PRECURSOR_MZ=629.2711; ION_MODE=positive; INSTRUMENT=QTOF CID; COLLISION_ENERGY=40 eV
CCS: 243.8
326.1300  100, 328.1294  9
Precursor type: [2M+Na]+. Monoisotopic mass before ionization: 303.1405. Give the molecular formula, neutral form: C16H21N3OS. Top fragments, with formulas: 326.1300 C16H21N3NaOS+. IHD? 8.
